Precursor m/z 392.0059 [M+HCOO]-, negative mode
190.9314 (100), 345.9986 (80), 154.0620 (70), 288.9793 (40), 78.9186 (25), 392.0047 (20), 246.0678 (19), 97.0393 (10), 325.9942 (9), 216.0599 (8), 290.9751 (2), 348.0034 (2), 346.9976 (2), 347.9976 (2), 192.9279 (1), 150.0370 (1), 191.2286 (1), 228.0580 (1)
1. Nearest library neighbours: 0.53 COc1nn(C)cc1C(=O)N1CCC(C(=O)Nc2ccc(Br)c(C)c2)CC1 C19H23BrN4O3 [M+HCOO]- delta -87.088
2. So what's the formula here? C12H12BrF2N3O2
3. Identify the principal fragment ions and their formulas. 345.9986 C12H11BrF2N3O2-, 190.9314 C6H2BrF2-, 154.0620 C6H8N3O2-
4. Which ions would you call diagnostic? 78.9186 = bromide
5. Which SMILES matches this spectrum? CNC(=O)NC1CN(C(=O)c2cc(F)cc(Br)c2F)C1
6. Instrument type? Bruker timsTOF Pro 2
7. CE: 20 eV
8. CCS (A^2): 178.5
